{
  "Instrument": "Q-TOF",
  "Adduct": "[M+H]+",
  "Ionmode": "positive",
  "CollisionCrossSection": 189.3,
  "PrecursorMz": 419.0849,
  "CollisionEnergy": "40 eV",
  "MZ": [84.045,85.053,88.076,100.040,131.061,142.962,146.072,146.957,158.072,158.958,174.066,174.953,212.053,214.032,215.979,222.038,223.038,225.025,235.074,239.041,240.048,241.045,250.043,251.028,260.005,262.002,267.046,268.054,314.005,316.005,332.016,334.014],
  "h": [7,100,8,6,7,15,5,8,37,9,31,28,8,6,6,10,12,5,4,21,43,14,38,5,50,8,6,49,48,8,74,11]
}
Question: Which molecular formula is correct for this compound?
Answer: C18H18N4O4S2
Question: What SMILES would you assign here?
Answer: O=C(Nc1cccc(-c2ccn[nH]2)c1)c1sccc1S(=O)(=O)N1CCOCC1
